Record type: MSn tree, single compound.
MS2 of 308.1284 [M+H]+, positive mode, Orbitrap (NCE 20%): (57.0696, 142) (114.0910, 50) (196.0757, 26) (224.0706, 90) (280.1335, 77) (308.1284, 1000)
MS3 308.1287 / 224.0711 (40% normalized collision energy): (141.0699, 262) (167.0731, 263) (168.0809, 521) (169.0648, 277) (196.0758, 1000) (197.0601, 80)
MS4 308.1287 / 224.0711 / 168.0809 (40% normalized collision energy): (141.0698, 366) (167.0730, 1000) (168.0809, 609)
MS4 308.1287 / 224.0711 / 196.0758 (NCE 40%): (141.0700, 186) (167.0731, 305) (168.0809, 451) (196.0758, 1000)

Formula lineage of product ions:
C19H18NO3+, minus C5H8O gives C14H10NO2+, minus C2O2 gives C12H10N+
C19H18NO3+, minus C5H8O gives C14H10NO2+, minus CO gives C13H10NO+
formula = C19H17NO3
class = Benzenoids > Phenanthrenes and derivatives > Phenanthraquinones
smiles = C1(=O)C(=O)c2cc(NC(=O)C(C)(C)C)ccc2-c2ccccc21
